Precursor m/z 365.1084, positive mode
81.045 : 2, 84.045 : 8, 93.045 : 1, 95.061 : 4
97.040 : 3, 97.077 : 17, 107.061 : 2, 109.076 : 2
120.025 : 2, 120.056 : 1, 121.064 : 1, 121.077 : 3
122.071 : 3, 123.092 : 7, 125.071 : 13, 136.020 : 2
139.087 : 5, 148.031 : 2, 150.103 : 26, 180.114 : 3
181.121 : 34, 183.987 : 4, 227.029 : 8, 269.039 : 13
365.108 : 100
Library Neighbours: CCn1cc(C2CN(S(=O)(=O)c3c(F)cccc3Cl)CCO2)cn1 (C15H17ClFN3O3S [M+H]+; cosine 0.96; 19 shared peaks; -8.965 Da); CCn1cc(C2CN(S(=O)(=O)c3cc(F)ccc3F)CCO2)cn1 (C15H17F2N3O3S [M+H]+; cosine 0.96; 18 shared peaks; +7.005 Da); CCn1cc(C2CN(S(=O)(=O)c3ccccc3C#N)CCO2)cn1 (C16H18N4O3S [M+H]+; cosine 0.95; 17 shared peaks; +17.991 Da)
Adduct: [M+H]+
Formula: C16H17FN4O3S
Fragments: 269.039 C11H10FN2O3S+, 227.029 C9H8FN2O2S+, 183.987 C7H3FNO2S+, 139.087 C7H11N2O+, 125.071 C6H9N2O+, 97.077 C5H9N2+, 95.061 C5H7N2+, 84.045 C4H6NO+
Smiles: n1(CC)cc(C2CN(S(=O)(=O)c3ccc(F)cc3C#N)CCO2)cn1
Instrument: Bruker timsTOF Pro 2
Collision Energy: stepped 20/40/60 eV
Ccs: 179.5
